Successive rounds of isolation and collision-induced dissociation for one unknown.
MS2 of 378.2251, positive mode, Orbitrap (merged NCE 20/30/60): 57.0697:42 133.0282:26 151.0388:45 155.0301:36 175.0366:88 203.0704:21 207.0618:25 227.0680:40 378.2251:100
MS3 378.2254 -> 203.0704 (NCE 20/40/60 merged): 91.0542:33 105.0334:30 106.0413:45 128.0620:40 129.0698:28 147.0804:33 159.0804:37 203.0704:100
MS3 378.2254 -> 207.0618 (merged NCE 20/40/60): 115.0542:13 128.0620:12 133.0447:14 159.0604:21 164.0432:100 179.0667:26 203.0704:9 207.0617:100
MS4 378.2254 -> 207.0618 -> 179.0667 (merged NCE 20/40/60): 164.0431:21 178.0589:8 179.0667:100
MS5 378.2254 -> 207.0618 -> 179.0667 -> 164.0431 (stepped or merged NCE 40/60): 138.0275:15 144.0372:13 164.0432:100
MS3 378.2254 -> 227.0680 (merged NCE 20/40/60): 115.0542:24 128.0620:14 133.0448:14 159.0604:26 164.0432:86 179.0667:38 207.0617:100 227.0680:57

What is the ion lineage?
C19H31F3NO3+ -(C7H20F3N)-> C12H11O3+
C19H31F3NO3+ -(C7H22FNO2)-> C12H9F2O+ -(CO)-> C11H9F2+ -(CH3)-> C10H6F2+
C19H31F3NO3+ -(C7H21NO2)-> C12H10F3O+
Question: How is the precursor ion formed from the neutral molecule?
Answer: [M+H]+
Question: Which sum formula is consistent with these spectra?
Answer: C19H30F3NO3
Question: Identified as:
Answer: Amiselimod
Question: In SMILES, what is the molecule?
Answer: CCCCCCCOc1ccc(CCC(N)(CO)CO)cc1C(F)(F)F
